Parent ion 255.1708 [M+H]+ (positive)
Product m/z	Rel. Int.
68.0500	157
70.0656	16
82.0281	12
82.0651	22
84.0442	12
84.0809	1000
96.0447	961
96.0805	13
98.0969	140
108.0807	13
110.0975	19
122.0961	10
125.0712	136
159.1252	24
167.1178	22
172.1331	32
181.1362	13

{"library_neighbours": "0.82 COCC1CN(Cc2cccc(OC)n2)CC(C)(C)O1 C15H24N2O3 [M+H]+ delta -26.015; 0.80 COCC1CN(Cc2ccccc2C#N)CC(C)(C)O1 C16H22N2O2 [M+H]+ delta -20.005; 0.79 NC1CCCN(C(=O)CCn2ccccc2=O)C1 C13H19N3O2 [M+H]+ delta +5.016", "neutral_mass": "254.1630", "formula": "C13H22N2O3", "smiles": "COCC1CN(Cc2cc(C)no2)CC(C)(C)O1", "name": "6-(methoxymethyl)-2,2-dimethyl-4-[(3-methyl-1,2-oxazol-5-yl)methyl]morpholine", "instrument": "Bruker timsTOF Pro 2", "collision_energy": "40 eV", "ccs": "160.4"}
